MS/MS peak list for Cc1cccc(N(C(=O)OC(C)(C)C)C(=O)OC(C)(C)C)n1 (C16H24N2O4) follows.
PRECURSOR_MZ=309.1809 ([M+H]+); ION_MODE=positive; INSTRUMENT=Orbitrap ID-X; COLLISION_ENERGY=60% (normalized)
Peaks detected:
strong (>30%): 109.0758 110.0598 135.0551 153.0658
medium (5-30%): 92.0493
weak (<5%): 57.0697 65.0384
